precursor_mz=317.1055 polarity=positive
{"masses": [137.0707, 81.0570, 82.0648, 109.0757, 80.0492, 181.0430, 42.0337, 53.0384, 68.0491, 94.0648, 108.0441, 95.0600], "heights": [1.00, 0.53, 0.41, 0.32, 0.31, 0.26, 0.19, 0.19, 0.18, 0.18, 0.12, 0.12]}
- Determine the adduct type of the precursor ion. [M+H]+
- MONOISOTOPIC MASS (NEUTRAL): 316.0994
- Formula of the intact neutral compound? C15H16N4O2S
- Proposed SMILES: COc1ncc(Cn2cnc3sc(C)c(C)c3c2=O)c(C)n1
- MS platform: Orbitrap ID-X
- Which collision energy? NCE 60
